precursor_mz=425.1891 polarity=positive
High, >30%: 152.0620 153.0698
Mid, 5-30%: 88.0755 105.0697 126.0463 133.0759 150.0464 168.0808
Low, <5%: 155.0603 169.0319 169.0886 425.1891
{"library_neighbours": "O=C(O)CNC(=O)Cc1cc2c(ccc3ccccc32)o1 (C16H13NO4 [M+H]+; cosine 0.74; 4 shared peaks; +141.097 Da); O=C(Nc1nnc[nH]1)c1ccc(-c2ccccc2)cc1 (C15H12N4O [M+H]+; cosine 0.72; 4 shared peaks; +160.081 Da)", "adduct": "[M+H]+", "neutral_mass": "424.1821", "formula": "C24H28N2O3S", "smiles": "C1COCCN1C(CNS(=O)(=O)c1ccc(C)c(C)c1)c1cccc2ccccc12", "instrument": "Orbitrap ID-X, MSn scans merged into one pseudo-MS2", "collision_energy": "stepped or merged NCE 20/30/40/60"}
